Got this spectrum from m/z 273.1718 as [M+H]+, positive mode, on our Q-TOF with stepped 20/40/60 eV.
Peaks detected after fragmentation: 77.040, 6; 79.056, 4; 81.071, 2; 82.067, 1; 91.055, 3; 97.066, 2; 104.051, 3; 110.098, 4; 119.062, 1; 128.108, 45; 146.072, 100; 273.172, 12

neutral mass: 272.1637
precursor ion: C15H21N4O+
fragments: 146.072 C8H8N3+, 128.108 C7H14NO+, 110.098 C7H12N+, 79.056 C6H7+, 77.040 C6H5+
diagnostic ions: 77.040 = phenyl
formula: C15H20N4O
rdbe: 8
groups: secondary amine; benzene ring
smiles: c1ccc(-n2cnnc2CNCC2CCCCO2)cc1
